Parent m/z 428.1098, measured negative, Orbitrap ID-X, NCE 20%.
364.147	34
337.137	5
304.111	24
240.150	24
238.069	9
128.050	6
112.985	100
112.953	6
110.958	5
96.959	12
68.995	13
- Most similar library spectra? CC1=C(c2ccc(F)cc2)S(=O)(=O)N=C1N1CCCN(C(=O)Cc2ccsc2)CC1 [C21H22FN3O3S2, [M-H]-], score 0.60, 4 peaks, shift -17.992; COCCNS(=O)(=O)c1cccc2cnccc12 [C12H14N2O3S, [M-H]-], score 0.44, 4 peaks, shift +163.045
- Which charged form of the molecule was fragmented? [M-H]-
- Formula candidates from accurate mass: C21H18ClF2N5O (+0.7 ppm), C23H24ClNO3S (+1.2 ppm), C21H23N3O3S2 (-2.3 ppm), C21H15N7O4 (-3.4 ppm), C21H20F5NOS (-3.5 ppm); 112 CHNOPSFCl formulas within 5 ppm
- What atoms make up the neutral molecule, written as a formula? C21H23N3O3S2
- Give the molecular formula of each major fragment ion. 364.147 C21H22N3OS-, 337.137 C20H21N2OS-, 304.111 C15H18N3O2S-, 240.150 C15H18N3-
- Which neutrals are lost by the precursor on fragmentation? O2S (sulfur dioxide) to 364.147
- What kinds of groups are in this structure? amide, sulfonamide, benzene ring, thiophene
- Any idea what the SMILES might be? c1ccsc1CC(=O)N1CCCN(C2=NS(=O)(=O)C(c3ccccc3)=C2C)CC1
- Compound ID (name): 1-[4-(4-METHYL-1,1-DIOXIDO-5-PHENYL-3-ISOTHIAZOLYL)-1,4-DIAZEPAN-1-YL]-2-(2-THIENYL)ETHANONE
